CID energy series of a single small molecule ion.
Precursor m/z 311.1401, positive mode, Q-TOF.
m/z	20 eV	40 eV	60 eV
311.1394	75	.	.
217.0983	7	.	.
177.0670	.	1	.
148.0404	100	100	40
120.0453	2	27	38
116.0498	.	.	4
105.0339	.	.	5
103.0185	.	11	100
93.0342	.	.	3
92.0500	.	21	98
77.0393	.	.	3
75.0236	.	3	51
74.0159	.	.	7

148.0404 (C8H6NO2+) is most intense at low collision energy but is overtaken by 103.0185 (C7H3O+) at high collision energy.
Adduct: [M+H]+
Fragments: 148.0404 C8H6NO2+, 120.0453 C7H6NO+, 103.0185 C7H3O+, 92.0500 C6H6N+, 75.0236 C6H3+
Formula: C18H18N2O3
Smiles: NC(=O)c1cccc(C(=O)N2CCC(Oc3ccccc3)C2)c1
